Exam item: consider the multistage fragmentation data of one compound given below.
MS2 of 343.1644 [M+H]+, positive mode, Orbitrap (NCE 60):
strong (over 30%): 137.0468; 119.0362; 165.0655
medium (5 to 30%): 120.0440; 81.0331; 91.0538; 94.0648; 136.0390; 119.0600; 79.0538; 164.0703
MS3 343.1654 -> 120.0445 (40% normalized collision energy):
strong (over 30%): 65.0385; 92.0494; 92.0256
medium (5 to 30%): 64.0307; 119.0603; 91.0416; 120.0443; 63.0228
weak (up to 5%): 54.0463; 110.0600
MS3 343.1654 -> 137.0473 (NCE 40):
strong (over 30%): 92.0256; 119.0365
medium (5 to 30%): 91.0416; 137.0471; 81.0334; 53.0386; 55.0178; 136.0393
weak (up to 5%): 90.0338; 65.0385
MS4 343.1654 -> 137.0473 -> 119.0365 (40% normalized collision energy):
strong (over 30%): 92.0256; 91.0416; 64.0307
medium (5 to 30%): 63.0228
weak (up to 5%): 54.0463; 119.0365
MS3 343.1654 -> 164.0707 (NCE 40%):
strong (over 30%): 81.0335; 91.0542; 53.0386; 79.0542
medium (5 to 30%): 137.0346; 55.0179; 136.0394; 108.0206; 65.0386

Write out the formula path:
C19H23N2O4+ -(C12H17NO3)-> C7H6NO+
C19H23N2O4+ -(C12H16NO2)-> C7H7NO2+ -(H2O)-> C7H5NO+
C19H23N2O4+ -(C10H13NO2)-> C9H10NO2+
Identify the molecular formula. C19H22N2O4
What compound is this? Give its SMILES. CCOc1cc(C=NNc2ccccc2C(=O)O)ccc1OC(C)C
